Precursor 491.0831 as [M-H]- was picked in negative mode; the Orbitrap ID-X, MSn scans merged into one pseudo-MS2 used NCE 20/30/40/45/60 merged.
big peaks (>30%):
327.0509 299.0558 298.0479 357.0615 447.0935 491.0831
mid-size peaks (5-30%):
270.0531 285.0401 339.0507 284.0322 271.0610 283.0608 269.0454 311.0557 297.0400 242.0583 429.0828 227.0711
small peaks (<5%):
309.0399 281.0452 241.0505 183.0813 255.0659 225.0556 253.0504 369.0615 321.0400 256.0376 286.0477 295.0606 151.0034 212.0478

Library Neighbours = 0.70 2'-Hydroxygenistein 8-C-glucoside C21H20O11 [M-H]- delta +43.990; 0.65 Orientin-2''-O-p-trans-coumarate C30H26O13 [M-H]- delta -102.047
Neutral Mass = 492.0904
Candidate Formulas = C22H20O13 (0.0 ppm), C32H16ClF3 (+2.3 ppm), C17H14F6N8OS (-2.4 ppm), C13H26Cl2F4N6OS2 (-3.8 ppm), C23H19ClF6O3 (-4.7 ppm); 270 CHNOPSFCl formulas within 5 ppm
Formula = C22H20O13
Neutral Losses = CO2 (carbon dioxide) to 447.0935
Class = Anthracenes
Smiles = OCC1OC(c2c(O)c(O)c3c(c2O)C(=O)c2c(cc(O)c(C(=O)O)c2C)C3=O)C(O)C(O)C1O
Name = Carminic acid
